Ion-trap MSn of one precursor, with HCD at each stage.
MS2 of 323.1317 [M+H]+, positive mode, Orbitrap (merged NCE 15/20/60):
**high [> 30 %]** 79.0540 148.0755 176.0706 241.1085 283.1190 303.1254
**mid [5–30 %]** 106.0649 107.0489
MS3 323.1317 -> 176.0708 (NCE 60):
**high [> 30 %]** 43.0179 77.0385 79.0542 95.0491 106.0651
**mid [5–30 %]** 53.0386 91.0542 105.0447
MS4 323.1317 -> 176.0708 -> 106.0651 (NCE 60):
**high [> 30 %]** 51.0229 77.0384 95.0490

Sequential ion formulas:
C15H17F2N4O2+ -(C5H7F2N3)-> C10H10NO2+ -(C3H2O2)-> C7H8N+
Molecular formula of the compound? C15H16F2N4O2
Any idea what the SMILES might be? CC(=O)Nc1cc(C(=O)Nc2cnn(C)c2C(F)F)ccc1C
Title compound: N-[5-(difluoromethyl)-1-methyl-1H-pyrazol-4-yl]-3-acetamido-4-methylbenzamide
